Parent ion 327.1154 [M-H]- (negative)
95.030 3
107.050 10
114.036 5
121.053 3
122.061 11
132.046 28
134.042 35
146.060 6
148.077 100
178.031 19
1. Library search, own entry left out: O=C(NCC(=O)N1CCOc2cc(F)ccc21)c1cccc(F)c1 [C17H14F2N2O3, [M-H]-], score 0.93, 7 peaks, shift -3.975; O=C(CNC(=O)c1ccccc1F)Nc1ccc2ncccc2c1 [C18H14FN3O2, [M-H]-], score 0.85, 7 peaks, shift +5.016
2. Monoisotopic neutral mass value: 328.1223
3. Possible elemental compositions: C18H17FN2O3 (+1.1 ppm), C13H26ClO5P (+6.2 ppm), C18H17F5 (-7.2 ppm); 60 CHNOPSFCl formulas within 10 ppm
4. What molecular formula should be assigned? C18H17FN2O3
5. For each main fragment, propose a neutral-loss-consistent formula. 178.031 C9H5FNO2-; 148.077 C9H10NO-; 134.042 C8H5FN-; 132.046 C8H6NO-; 122.061 C7H8NO-
6. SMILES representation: Cc1ccc2c(c1)OCCN2C(=O)CNC(=O)c1cccc(F)c1
7. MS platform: Bruker timsTOF Pro 2
8. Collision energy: 40 eV
9. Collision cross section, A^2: 178.5
